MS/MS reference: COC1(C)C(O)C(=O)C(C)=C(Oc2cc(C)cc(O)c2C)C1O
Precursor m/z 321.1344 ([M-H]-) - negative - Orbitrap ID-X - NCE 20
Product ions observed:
107.0503 (3, C7H7O-), 123.0452 (3, C7H7O2-), 137.0604 (16, C8H9O2-), 151.0395 (4, C8H7O3-), 153.0555 (4, C8H9O3-), 321.1323 (100, C17H21O6-)
